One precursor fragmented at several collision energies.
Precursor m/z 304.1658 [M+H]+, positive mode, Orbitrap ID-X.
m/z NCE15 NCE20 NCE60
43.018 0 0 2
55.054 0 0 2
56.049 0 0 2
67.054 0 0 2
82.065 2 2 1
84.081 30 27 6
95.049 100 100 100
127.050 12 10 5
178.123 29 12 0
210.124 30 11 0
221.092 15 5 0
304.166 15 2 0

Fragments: 210.124 C10H16N3O2+, 178.123 C11H16NO+, 127.050 C5H7N2O2+, 95.049 C6H7O+, 84.081 C5H10N+
Formula: C16H21N3O3
Smiles: COc1cnc(OC2CCN(Cc3ccc(C)o3)CC2)nc1
